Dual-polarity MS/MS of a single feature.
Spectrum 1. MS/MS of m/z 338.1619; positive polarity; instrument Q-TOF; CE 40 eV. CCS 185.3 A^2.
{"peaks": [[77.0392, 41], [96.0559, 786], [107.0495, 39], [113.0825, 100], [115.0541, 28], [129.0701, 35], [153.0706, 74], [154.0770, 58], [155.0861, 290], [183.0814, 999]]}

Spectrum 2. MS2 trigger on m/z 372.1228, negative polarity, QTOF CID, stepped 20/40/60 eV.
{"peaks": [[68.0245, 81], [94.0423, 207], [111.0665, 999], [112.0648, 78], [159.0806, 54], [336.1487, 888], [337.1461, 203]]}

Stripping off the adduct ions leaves 337.1546 from 338.1619 as [M+H]+; 337.1534 from 372.1228 as [M+Cl]-.
Which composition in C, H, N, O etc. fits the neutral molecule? C18H19N5O2
Top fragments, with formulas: from the [M+Cl]- precursor, 336.1487 C18H18N5O2-; 112.0648 C3H6N5-; 111.0665 C4H7N4-; 68.0245 C2H2N3-
Record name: 1-[(4-phenoxyphenyl)methyl]-3-[1-(1H-1,2,4-triazol-3-yl)ethyl]urea
Proposed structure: n1[nH]cnc1C(C)NC(=O)NCc1ccc(Oc2ccccc2)cc1
